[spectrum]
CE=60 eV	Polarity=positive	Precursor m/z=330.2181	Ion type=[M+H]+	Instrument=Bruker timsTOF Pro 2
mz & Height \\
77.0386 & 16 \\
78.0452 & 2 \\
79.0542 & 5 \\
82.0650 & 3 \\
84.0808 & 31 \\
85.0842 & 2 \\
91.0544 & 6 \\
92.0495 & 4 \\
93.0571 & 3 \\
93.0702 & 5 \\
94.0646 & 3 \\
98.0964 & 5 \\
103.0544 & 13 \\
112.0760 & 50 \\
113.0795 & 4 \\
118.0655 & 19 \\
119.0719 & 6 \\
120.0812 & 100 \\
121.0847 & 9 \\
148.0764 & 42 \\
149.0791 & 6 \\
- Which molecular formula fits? C19H27N3O2
- Which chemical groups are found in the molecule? amide; lactam; tertiary amine; benzene ring; pyrrolidine
- Structure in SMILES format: C(=O)(C1CCCC(=O)N1C)N(CCN1CCCC1)c1ccccc1
